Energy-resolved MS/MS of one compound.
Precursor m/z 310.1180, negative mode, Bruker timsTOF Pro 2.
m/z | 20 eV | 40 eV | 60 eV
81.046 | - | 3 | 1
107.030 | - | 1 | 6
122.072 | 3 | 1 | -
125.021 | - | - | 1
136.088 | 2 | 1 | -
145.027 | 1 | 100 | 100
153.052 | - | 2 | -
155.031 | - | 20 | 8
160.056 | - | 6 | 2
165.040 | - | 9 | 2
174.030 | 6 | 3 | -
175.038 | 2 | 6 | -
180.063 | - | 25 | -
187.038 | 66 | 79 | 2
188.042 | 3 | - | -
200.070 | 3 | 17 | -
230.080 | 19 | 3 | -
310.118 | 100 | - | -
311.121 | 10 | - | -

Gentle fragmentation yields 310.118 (C15H15F3N3O-) as the main ion, while stronger fragmentation makes 145.027 (C7H4F3-) the main ion.
adduct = [M-H]-
formula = C15H16F3N3O
smiles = FC(F)(F)c1ccc(C2CN(Cc3c[nH]cn3)CCO2)cc1
